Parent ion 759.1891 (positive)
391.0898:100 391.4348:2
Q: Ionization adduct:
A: [2M+Na]+
Q: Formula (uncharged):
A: C20H17FN2O2S
Q: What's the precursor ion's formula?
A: C40H34F2N4NaO4S2+
Q: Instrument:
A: Bruker timsTOF Pro 2
Q: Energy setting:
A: stepped 20/40/60 eV
Q: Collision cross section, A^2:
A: 271.1
